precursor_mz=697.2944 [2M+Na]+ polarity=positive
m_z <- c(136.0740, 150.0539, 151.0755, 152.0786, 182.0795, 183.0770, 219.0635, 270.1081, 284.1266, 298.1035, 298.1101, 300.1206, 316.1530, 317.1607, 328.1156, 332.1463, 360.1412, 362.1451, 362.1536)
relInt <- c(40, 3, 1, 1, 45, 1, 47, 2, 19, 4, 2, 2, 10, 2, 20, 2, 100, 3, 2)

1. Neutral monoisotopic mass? 337.1525
2. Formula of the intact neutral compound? C17H23NO6
3. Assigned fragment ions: 360.1412 C17H23NNaO6+, 328.1156 C16H19NNaO5+, 316.1530 C16H23NNaO4+, 298.1035 C15H17NNaO4+, 284.1266 C15H19NNaO3+, 182.0795 C7H13NNaO3+, 150.0539 C8H8NO2+, 136.0740 C6H11NNaO+
4. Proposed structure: COCC1(C(=O)O)CCCN1C(=O)Cc1c(OC)cccc1OC
5. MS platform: Bruker timsTOF Pro 2
6. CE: 60 eV
7. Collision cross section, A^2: 243.6
